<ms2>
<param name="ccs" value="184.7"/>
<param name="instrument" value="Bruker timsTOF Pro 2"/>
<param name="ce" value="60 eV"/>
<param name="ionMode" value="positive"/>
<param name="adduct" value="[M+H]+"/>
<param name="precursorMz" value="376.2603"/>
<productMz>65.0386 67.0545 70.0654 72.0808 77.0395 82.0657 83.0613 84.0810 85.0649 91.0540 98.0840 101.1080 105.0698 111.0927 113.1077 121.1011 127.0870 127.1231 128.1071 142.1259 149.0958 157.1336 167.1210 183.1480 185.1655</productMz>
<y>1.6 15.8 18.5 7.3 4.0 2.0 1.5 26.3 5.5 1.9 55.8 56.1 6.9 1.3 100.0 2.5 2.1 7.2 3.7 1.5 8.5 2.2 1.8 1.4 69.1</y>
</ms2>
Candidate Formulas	C18H34FN3O4 (-0.8 ppm), C19H38NO4P (-2.2 ppm), C21H33N3O3 (+2.2 ppm), C19H35F2N3S (+2.8 ppm), C21H33F4N (-5.0 ppm); 21 CHNOPSFCl formulas within 10 ppm
Formula	C21H33N3O3
Fragments	185.1655 C10H21N2O+, 113.1077 C6H13N2+, 101.1080 C5H13N2+, 98.0840 C5H10N2+, 84.0810 C5H10N+
Smiles	Cc1cc(CCNC(=O)N2CCN(C3CCOCC3)CC2C)cc(C)c1O
